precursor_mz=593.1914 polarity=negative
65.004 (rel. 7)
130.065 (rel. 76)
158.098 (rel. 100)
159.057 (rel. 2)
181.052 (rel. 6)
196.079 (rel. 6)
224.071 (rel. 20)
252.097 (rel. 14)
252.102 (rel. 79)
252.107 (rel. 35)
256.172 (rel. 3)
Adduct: [2M-H]-
Formula: C17H15NO4
Fragments: 252.102 C16H14NO2-; 224.071 C14H10NO2-; 196.079 C13H10NO-; 158.098 C11H12N-; 130.065 C9H8N-; 65.004 C4HO-
Rdbe: 11
Smiles: O=C(O)c1coc(C(=O)N2CC3(CCC3)c3ccccc32)c1
Instrument: Bruker timsTOF Pro 2
Collision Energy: 60 eV
Ccs: 244.4
